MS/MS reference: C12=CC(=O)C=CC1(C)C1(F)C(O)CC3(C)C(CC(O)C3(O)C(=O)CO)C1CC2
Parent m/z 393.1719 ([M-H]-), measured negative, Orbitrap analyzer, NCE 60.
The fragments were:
peak 121.0654 / 45 (C8H9O-)
peak 123.0447 / 31 (C7H7O2-)
peak 171.0447 / 22 (C11H7O2-)
peak 173.0603 / 25 (C11H9O2-)
peak 174.0318 / 42
peak 175.0392 / 20
peak 189.0551 / 21
peak 190.0629 / 24 (C11H10O3-)
peak 209.0965 / 20 (C15H13O-)
peak 235.1124 / 31
peak 237.0915 / 34
peak 249.0908 / 27
peak 277.0860 / 73
peak 282.1254 / 22 (C18H18O3-)
peak 291.1014 / 41
peak 292.1094 / 27 (C19H16O3-)
peak 309.1124 / 21 (C19H17O4-)
peak 310.1196 / 37 (C19H18O4-)
peak 325.1433 / 100 (C20H21O4-)
peak 345.1489 / 22 (C20H22FO4-)
